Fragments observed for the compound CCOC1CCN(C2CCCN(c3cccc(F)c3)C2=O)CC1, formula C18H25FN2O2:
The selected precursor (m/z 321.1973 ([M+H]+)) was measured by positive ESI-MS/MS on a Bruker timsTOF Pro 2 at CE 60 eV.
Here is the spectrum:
82.0663 19 C5H8N+
94.0662 7
95.0302 20 C6H4F+
108.0817 15
110.0971 8 C7H12N+
122.0409 36 C7H5FN+
124.0564 16 C7H7FN+
136.0565 11 C8H7FN+
136.1129 10
148.0565 12 C9H7FN+
149.0628 7 C9H8FN+
162.0725 25 C10H9FN+
164.0882 100 C10H11FN+
176.0877 7 C11H11FN+
192.0827 8 C11H11FNO+
204.1068 7 C12H13FN2+
